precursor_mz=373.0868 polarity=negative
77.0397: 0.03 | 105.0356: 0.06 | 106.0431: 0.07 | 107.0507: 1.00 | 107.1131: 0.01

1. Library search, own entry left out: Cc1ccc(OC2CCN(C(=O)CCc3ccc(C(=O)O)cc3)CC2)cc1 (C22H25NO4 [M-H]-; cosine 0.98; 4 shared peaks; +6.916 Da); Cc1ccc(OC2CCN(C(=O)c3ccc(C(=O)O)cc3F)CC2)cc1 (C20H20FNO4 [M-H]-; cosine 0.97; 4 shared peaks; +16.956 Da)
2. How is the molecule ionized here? [M-H]-
3. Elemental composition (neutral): C18H18N2O5S
4. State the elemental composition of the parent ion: C18H17N2O5S-
5. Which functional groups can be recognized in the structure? imide, sulfonamide, benzene ring
6. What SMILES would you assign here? Cc1ccc(OCCNS(=O)(=O)c2ccc3c(c2)C(=O)N(C)C3=O)cc1
7. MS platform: Bruker timsTOF Pro 2
8. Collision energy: 60 eV
9. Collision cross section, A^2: 189.6
